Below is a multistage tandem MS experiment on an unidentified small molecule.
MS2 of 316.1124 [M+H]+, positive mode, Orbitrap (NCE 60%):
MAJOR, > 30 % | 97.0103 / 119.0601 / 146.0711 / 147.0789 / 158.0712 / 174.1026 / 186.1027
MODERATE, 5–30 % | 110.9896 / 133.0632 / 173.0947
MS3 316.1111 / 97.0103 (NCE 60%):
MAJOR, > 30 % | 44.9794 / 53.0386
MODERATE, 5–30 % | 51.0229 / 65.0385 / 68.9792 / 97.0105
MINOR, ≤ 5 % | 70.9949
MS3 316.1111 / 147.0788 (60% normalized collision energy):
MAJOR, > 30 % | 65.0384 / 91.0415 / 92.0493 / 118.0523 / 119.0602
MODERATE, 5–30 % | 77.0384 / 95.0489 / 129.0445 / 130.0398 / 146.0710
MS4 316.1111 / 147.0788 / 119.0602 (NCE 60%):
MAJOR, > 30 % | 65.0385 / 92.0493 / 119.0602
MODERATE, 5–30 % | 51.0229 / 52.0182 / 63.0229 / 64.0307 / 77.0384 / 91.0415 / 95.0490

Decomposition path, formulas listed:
C16H18N3O2S+, minus C11H13N3O2 gives C5H5S+
C16H18N3O2S+, minus C8H9O2S gives C8H9N3+, minus CH2N gives C7H7N2+
What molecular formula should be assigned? C16H17N3O2S
Putative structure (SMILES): O=C(Cn1c(NCCCO)nc2ccccc21)c1cccs1
Compound: 2-{2-[(3-hydroxypropyl)amino]-1H-benzimidazol-1-yl}-1-(2-thienyl)ethanone
